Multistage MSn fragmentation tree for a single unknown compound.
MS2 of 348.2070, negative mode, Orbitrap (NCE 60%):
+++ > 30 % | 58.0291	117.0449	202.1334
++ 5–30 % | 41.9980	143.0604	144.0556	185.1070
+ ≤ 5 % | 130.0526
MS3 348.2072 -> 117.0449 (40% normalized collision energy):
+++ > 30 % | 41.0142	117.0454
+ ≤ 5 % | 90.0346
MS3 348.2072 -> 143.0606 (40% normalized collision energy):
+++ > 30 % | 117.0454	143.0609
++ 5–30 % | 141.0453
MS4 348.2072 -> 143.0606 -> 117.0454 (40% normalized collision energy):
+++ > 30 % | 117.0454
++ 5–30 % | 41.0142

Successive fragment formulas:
C22H26N3O- -(C15H21NO)-> C7H5N2-
C22H26N3O- -(C13H19NO)-> C9H7N2- -(C2H2)-> C7H5N2-
Adduct: [M-H]-
Formula: C22H27N3O
Smiles: CC(C)CC(NC(=O)CCCc1ccccc1)c1nc2ccccc2[nH]1
